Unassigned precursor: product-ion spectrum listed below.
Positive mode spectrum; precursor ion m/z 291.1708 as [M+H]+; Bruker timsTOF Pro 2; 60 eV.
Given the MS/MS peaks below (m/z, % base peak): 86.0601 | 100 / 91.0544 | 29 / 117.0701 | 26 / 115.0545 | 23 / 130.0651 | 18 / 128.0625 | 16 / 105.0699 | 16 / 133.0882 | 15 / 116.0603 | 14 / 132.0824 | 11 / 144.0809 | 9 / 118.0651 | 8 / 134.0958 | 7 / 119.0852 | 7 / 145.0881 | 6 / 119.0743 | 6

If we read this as [M+H]+, the neutral should be 291.1708 - 1.0073 = 290.1635 Da.
14 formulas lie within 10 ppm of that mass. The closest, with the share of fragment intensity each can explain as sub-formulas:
C9H22N8OS -0.7 ppm, 58%
C16H22N2O3 +1.7 ppm, 95%
C10H23N6O2P +5.2 ppm, 65%
C14H19FN6 -6.9 ppm, 63%
C9H19FN8O2 +7.0 ppm, 72%
Highest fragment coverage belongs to C16H22N2O3, which deviates by +1.7 ppm and has RDBE 7.
Identify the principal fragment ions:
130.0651 C9H8N+, loss of C7H15NO3
128.0625 C10H8+, loss of C6H15N2O3
117.0701 C9H9+, loss of C7H14N2O3
115.0545 C9H7+, loss of C7H16N2O3
105.0699 C8H9+, loss of C8H14N2O3
91.0544 C7H7+, loss of C9H16N2O3; benzyl/tropylium
86.0601 C4H8NO+, loss of C12H15NO2
Fragment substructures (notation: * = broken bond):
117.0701 *CC(*)c1ccccc1C
115.0545 *CC(*)c1ccccc1C
105.0699 *C(*)c1ccccc1C
91.0544 *c1ccccc1C
This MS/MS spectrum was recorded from Cc1ccccc1C1CN(C(=O)C2CNCCO2)CCO1, which has the formula C16H22N2O3.
Isomers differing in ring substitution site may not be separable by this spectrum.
